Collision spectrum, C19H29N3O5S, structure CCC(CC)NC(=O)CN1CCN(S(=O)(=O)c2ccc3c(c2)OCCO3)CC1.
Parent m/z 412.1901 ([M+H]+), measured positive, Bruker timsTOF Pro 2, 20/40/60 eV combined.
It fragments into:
mz,intensity
97.0765,15
99.0921,6
107.0131,4
135.0445,15
149.0603,9
151.0392,3
199.0063,5
297.0914,98
412.1922,100
